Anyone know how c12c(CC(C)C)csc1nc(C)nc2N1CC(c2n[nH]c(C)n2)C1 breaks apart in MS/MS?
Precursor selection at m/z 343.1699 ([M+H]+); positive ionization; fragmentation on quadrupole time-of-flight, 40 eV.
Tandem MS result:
W, up to 5%: 176.053 [C10H10NS+],178.067,192.059 [C9H10N3S+],222.107 [C11H16N3S+]. M, 5 to 30%: 110.072 [C5H8N3+],122.072 [C6H8N3+],164.042 [C8H8N2S+],190.044 [C9H8N3S+],204.059 [C10H10N3S+],205.076,343.171 [C17H23N6S+]. S, over 30%: 234.107 [C12H16N3S+].
